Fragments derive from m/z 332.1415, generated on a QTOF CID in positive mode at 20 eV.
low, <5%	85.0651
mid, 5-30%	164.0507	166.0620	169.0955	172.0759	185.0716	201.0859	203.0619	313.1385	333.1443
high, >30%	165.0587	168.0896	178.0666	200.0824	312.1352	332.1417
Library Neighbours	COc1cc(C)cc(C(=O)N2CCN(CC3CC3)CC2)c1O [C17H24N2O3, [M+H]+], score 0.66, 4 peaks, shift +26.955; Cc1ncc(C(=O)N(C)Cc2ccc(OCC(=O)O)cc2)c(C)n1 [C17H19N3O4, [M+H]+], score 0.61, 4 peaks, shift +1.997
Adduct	[M+H]+
Candidate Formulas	C10H24ClFN5O2P (+0.6 ppm), C17H18FN3O3 (+3.0 ppm), C14H19F6NO (-8.6 ppm), C22H18FNO (-9.1 ppm); 55 CHNOPSFCl formulas within 10 ppm
Formula	C17H18FN3O3
Rdbe	10
Smiles	Cc1cc2c(F)c(OCc3nnc(C4CCCOC4)o3)ccc2[nH]1
Name	4-fluoro-2-methyl-5-{[5-(oxan-3-yl)-1,3,4-oxadiazol-2-yl]methoxy}-1H-indole
